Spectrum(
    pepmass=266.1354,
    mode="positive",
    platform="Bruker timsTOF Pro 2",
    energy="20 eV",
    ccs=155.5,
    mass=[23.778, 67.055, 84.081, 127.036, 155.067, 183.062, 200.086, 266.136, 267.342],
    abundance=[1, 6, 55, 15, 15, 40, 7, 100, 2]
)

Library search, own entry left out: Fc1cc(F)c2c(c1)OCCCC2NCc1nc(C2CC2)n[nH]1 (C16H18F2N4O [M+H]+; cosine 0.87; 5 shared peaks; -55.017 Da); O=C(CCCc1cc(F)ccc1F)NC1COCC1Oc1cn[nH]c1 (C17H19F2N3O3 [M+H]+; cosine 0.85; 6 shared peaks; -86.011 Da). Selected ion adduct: [M+H-CH3OH]+. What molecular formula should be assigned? C16H21F2NO2. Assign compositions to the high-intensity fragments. 200.086 C13H11FN+; 183.062 C10H9F2O+; 155.067 C9H9F2+; 127.036 C7H5F2+; 84.081 C5H10N+; 67.055 C5H7+. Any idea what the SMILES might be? COCC1CCC1NC(=O)CCCc1cc(F)ccc1F.
